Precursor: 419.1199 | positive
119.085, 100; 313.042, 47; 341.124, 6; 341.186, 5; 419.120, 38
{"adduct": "[M+H]+", "neutral_mass": "418.1133", "candidate_formulas": "C18H24ClFN2O4S (-0.7 ppm), C16H20F2N4O5S (+0.9 ppm), C17H21F6O3P (-1.5 ppm), C19H22N4O3S2 (-1.7 ppm); 114 CHNOPSFCl formulas within 5 ppm", "formula": "C19H22N4O3S2", "fragments": "313.042 C11H13N4O3S2+; 119.085 C9H11+", "groups": "sulfonamide, thioether, benzene ring, pyridine", "smiles": "Cc1ccc(C)c(Cn2nc3ccc(S(=O)(=O)N4CCSCC4)cn3c2=O)c1", "instrument": "Orbitrap ID-X", "collision_energy": "20% (normalized)"}
